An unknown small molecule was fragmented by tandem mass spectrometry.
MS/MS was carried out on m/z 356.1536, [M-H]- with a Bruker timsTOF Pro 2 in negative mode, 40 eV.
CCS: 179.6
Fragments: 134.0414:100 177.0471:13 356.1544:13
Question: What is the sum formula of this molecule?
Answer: C18H20FN5O2
Question: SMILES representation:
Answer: Cn1cnnc1C1CC(O)C(CNC(=O)c2cc3cc(F)ccc3[nH]2)C1
